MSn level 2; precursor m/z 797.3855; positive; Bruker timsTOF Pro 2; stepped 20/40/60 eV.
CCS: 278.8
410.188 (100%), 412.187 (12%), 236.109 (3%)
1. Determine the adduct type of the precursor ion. [2M+Na]+
2. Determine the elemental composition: C21H29N3O2S
3. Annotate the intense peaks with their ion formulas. 236.109 C11H19NNaOS+
4. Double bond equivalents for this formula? 9
5. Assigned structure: c12ccccc1c(=O)n(CC)c(SC(C)C(=O)NC1CCCC(C)C1C)n2
